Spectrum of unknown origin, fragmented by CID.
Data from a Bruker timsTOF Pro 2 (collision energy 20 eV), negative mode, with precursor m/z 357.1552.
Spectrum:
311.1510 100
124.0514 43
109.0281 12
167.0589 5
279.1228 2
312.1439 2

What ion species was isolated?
[M+HCOO]-
Which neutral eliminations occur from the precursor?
CH2O2 (formic acid from the adduct) to 311.1510
Elemental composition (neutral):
C17H20N4O2
Substructure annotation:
methoxy; urea; benzene ring; pyrimidine
Any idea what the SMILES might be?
COc1ncncc1NC(=O)NC(Cc1ccccc1)C1CC1
